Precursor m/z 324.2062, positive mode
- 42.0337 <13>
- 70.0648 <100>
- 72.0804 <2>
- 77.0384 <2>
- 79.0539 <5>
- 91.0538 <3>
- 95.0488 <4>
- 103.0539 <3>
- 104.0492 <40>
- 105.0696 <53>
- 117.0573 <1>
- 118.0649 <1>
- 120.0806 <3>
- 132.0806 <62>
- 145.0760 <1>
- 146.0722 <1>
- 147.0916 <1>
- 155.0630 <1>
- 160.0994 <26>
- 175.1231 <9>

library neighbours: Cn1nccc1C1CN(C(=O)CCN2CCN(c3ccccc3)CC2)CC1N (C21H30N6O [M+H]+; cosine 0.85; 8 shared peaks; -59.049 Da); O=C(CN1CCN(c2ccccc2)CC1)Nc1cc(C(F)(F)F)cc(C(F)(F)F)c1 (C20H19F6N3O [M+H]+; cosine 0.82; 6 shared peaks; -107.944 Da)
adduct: [M+H]+
neutral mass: 323.1998
candidate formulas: C12H29N5O3S (-0.6 ppm), C10H23F2N9O (-1.4 ppm), C15H25F4N3 (+1.4 ppm), C20H25N3O (-2.6 ppm), C12H27ClFN7 (-3.5 ppm); 8 CHNOPSFCl formulas within 5 ppm
formula: C20H25N3O
fragments: 175.1231 C11H15N2+, 160.0994 C10H12N2+, 132.0806 C9H10N+, 105.0696 C8H9+, 104.0492 C7H6N+, 79.0539 C6H7+, 70.0648 C4H8N+, 42.0337 C2H4N+
smiles: Cc1ccc(CNC(=O)CN2CCN(c3ccccc3)CC2)cc1
instrument: Orbitrap ID-X
collision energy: 60% (normalized)
